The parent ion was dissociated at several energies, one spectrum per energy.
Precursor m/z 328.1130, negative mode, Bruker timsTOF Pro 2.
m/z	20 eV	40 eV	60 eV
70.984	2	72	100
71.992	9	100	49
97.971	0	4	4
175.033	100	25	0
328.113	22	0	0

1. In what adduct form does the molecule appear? [M-H]-
2. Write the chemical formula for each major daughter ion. 175.033 C9H7N2S-
3. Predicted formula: C17H19N3O2S
4. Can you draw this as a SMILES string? O=C(Nc1csnc1-c1ccccc1)NC1CCOC1C1CC1
